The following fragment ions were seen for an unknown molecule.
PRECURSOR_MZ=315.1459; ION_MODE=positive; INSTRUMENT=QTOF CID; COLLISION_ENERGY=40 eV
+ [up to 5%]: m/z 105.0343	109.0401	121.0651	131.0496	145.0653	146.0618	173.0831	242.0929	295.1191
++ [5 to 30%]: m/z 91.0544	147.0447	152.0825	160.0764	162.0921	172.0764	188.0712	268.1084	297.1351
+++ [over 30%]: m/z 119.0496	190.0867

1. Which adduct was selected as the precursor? [M+H]+
2. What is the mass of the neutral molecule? 314.1379
3. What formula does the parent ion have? C16H19N4O3+
4. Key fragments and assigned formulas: 297.1351 C16H17N4O2+, 190.0867 C11H12NO2+, 119.0496 C8H7O+
5. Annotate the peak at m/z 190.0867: C11H12NO2+
6. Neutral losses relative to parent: H2O (water) to 297.1351
7. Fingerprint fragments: 91.0544 = benzyl/tropylium
8. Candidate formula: C16H18N4O3
9. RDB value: 10
10. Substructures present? lactam, methoxy, benzene ring, pyrimidine
11. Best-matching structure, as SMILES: COc1ccnc(NCCN2Cc3ccccc3OCC2=O)n1
12. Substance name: 4-{2-[(4-methoxypyrimidin-2-yl)amino]ethyl}-2,3,4,5-tetrahydro-1,4-benzoxazepin-3-one
